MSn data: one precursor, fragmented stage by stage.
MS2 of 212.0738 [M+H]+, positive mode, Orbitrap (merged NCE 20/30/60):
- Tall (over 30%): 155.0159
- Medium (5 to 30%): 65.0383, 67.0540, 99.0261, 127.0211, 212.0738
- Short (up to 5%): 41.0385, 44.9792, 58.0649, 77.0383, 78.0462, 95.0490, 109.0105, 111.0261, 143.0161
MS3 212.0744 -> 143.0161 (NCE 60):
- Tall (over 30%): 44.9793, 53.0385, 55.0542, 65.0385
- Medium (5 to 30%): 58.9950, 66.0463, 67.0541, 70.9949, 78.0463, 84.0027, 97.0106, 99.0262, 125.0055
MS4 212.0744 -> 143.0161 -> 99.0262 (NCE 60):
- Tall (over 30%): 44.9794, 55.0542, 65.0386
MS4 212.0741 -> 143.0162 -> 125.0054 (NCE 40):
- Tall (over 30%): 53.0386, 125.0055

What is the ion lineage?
C10H14NO2S+ -(C4H7N)-> C6H7O2S+ -(CO2)-> C5H7S+
C10H14NO2S+ -(C4H7N)-> C6H7O2S+ -(H2O)-> C6H5OS+
What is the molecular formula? C10H13NO2S. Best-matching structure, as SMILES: CC(C)N1Cc2cc(C(=O)O)sc2C1. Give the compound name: 5-Isopropyl-5,6-dihydro-4H-thieno[2,3-c]pyrrole-2-carboxylic acid.
